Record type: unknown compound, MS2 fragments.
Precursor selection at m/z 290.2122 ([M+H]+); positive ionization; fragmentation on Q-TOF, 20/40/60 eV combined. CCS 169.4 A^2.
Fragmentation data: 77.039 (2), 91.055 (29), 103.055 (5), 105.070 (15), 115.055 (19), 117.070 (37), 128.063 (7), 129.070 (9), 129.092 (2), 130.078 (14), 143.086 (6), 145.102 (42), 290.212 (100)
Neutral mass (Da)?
289.2042
Annotated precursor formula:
C18H28NO2+
Major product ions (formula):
145.102 C11H13+, 117.070 C9H9+, 91.055 C7H7+
Can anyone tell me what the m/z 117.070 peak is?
C9H9+
How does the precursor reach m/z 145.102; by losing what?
C7H15NO2
Hallmark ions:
77.039 = phenyl
Give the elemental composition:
C18H27NO2
Unsaturation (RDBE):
6
Groups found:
alcohol; secondary amine; benzene ring
Elucidated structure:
CC1(c2ccccc2)CC(NCC2(CO)CCOCC2)C1
Compound:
(4-{[(3-methyl-3-phenylcyclobutyl)amino]methyl}oxan-4-yl)methanol
